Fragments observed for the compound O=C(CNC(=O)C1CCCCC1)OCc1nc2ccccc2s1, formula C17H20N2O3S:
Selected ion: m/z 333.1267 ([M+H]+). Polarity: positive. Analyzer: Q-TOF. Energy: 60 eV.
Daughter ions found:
S, >30% | 148.023, 104.050
M, 5-30% | 121.012, 108.004, 83.086, 150.020
W, <5% | 77.039, 116.051
